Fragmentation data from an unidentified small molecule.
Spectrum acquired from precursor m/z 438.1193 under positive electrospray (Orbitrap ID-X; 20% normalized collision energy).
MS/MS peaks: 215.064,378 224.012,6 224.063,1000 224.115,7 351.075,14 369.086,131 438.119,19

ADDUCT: [M+H]+
FORMULA: C22H17F2N5OS
RDBE: 16
SMILES: CC(c1nc(-c2ccc(C#N)cc2)cs1)C(O)(Cn1cncn1)c1cc(F)ccc1F
NAME: Isavuconazole
